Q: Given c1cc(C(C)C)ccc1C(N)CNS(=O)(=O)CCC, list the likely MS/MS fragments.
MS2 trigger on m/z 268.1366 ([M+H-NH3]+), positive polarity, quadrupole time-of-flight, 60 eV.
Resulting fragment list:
big peaks (above 30% of base peak): 77.040 [C6H5+]	91.055 [C7H7+]	103.055 [C8H7+]	118.067 [C8H8N+]
mid-size peaks (5-30%): 93.071	115.055 [C9H7+]	117.058 [C8H7N+]	117.071 [C9H9+]	120.082 [C8H10N+]	127.055 [C10H7+]	128.062 [C10H8+]	129.070 [C10H9+]	130.066 [C9H8N+]	131.074 [C9H9N+]	146.097 [C10H12N+]
small peaks (below 5%): 90.047 [C7H6+]	104.050 [C7H6N+]	105.070 [C8H9+]	129.078
Collision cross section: 176.6
